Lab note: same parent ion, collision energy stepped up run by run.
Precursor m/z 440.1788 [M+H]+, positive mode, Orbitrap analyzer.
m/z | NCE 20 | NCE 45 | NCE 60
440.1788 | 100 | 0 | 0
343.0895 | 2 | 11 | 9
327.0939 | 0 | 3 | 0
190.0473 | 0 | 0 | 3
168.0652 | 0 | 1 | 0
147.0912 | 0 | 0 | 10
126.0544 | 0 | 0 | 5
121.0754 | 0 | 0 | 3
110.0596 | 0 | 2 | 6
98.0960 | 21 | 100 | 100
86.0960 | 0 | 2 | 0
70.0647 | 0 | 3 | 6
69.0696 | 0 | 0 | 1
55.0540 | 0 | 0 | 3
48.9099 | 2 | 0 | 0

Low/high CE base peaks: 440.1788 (C21H25F3N3O4+) / 98.0960 (C6H12N+).
Peak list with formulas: 343.0895 C15H14F3N2O4+, 98.0960 C6H12N+. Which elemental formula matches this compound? C21H24F3N3O4. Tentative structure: c1c(OC)c(=O)cc(CN2CCCCC2)n1CC(=O)Nc1ccc(OC(F)(F)F)cc1.
